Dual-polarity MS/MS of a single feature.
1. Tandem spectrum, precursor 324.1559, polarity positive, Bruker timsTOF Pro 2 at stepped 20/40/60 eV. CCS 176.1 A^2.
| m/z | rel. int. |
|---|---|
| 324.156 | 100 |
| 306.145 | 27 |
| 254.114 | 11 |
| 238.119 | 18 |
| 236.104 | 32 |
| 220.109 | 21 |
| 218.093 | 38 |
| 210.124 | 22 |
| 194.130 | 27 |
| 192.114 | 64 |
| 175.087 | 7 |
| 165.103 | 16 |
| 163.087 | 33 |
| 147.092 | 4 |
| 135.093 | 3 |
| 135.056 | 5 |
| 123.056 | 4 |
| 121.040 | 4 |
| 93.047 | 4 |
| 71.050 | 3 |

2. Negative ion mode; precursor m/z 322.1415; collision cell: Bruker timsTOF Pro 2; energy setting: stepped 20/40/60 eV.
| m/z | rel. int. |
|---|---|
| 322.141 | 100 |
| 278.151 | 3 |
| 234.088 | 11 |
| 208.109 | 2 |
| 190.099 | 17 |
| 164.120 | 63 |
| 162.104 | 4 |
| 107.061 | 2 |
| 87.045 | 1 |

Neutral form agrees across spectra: 323.1486 from 324.1559 as [M+H]+, 323.1488 from 322.1415 as [M-H]-.
Formula: C15H21N3O5
Fragments: from the [M+H]+ precursor, 306.145 C15H20N3O4+; 236.104 C11H14N3O3+; 218.093 C11H12N3O2+; 192.114 C10H14N3O+; 163.087 C9H11N2O+
Smiles: Cc1nc(C2CCCN(C(=O)OC3CCOC3)C2)[nH]c1C(=O)O
